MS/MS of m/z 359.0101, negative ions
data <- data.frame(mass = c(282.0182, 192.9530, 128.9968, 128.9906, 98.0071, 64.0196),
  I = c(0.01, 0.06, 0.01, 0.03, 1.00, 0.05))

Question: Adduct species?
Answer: [M-H]-
Question: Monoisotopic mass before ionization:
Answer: 360.0169
Question: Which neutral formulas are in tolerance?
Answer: C14H14ClFN2O2S2 (+1.3 ppm), C13H16Cl2F2O3S (+2.4 ppm), C11H12ClF3N2O4S (+4.3 ppm), C15H9FN4O2S2 (+6.3 ppm), C10H10ClFN8S2 (+8.7 ppm); 175 CHNOPSFCl formulas within 10 ppm
Question: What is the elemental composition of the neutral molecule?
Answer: C14H14ClFN2O2S2
Question: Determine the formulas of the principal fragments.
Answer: 192.9530 C6H3ClFO2S-; 128.9906 C6H3ClF-; 98.0071 C4H4NS-
Question: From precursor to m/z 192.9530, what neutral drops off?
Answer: C8H10N2S
Question: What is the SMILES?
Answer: Cc1cnc(C(NS(=O)(=O)c2ccc(F)c(Cl)c2)C2CC2)s1
Question: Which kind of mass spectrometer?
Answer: Bruker timsTOF Pro 2
Question: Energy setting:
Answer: 40 eV
Question: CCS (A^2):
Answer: 174.0
